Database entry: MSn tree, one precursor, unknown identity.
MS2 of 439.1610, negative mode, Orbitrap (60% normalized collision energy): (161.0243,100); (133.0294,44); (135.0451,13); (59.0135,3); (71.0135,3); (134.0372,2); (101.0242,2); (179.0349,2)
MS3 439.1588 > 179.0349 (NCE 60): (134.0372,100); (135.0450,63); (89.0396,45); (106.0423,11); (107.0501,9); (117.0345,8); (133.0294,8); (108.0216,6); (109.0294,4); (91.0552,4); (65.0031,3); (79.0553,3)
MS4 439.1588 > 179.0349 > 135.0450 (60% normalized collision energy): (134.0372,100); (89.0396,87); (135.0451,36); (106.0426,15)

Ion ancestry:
C21H27O10- -(C12H20O6)-> C9H7O4- -(CO2)-> C8H7O2-
Question: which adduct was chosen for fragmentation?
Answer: [M-H]-
Question: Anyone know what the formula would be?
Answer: C21H28O10
Question: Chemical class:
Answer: Cinnamic acids and derivatives / Hydroxycinnamic acids and derivatives
Question: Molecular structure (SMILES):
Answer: O=C(C=Cc1ccc(O)c(O)c1)OC1C(OC2CCCCC2O)OC(CO)C(O)C1O
Question: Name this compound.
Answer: Grandidentoside
